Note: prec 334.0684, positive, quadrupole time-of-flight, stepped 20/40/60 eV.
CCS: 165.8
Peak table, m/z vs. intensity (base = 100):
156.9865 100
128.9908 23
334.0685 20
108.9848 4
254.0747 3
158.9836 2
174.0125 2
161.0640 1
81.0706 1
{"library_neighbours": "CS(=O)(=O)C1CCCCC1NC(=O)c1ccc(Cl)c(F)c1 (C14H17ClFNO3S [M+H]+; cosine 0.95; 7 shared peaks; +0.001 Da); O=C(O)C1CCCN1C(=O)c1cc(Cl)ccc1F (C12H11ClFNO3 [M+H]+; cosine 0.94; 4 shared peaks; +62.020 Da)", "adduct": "[M+H]+", "neutral_mass": "333.0602", "formula": "C14H17ClFNO3S", "fragments": "254.0747 C13H14ClFNO+, 128.9908 C6H3ClF+", "smiles": "CS(=O)(=O)C1CCCCC1NC(=O)c1ccc(F)cc1Cl"}
